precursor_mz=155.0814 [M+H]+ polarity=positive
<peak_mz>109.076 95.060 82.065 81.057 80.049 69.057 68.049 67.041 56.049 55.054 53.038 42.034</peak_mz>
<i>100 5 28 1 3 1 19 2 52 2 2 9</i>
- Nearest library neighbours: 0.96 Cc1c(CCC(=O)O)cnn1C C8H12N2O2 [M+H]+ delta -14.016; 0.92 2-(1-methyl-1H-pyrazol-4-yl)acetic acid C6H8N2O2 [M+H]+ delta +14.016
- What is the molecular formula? C7H10N2O2
- Annotate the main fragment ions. 109.076 C6H9N2+; 95.060 C5H7N2+; 80.049 C5H6N+
- Instrument: Orbitrap ID-X
- Collision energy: NCE 60
